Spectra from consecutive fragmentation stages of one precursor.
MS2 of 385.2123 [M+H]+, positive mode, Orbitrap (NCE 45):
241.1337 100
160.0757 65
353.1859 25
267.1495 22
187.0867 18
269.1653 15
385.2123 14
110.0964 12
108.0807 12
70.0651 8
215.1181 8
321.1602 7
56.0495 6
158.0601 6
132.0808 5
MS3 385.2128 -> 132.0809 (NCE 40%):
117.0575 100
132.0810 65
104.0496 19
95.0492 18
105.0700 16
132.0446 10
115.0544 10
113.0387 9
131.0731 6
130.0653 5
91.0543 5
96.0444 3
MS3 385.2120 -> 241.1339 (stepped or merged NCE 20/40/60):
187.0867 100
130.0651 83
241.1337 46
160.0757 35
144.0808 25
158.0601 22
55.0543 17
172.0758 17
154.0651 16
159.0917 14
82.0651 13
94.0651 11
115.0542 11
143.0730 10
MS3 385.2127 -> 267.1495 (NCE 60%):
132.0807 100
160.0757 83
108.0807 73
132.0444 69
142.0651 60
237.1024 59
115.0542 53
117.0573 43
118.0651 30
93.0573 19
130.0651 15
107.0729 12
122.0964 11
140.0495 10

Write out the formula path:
C22H29N2O4+ -(C13H19NO4)-> C9H10N+
C22H29N2O4+ -(C7H12O3)-> C15H17N2O+
C22H29N2O4+ -(C5H10O3)-> C17H19N2O+
1. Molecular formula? C22H28N2O4
2. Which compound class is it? Organoheterocyclic compounds / Indolizidines
3. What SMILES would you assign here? CCC1CN2CCC3(C(=O)Nc4ccccc43)C2CC1C(=COC)C(=O)OC
4. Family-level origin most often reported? Rubiaceae
